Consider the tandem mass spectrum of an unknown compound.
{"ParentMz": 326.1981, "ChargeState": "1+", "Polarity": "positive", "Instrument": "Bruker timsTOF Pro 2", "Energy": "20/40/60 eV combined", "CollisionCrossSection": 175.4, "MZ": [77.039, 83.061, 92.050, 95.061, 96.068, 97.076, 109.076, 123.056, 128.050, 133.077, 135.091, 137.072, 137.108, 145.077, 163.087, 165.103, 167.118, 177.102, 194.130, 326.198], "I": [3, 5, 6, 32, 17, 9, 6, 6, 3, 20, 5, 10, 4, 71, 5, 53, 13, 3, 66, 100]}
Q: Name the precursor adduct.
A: [M+H]+
Q: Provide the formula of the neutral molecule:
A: C18H23N5O
Q: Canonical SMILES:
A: Cn1ccnc1C1OCCCC1NCc1nc2ccccc2n1C
